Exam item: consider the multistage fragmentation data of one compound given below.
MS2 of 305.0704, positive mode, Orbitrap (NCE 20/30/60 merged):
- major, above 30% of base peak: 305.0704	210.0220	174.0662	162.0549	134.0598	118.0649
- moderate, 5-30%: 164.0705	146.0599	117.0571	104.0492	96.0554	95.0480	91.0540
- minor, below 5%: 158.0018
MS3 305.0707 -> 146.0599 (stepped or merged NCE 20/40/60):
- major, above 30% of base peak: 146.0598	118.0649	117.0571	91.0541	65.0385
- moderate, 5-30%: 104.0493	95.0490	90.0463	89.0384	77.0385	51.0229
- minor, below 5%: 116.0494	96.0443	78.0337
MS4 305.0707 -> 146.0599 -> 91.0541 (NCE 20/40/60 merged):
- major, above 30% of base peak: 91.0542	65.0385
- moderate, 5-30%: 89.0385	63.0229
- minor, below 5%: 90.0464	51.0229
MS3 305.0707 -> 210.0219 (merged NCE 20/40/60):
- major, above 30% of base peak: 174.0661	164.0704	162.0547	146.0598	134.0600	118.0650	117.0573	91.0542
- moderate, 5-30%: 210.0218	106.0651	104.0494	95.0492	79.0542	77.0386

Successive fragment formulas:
C13H13N4O3S+ -(C4H5N3O2S)-> C9H8NO+ -(C2HNO)-> C7H7+
C13H13N4O3S+ -(C4H5N3)-> C9H8NO3S+
1. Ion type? [M+H]+
2. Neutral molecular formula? C13H12N4O3S
3. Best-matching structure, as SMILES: O=C1CCc2cc(S(=O)(=O)Nc3cccnn3)ccc2N1
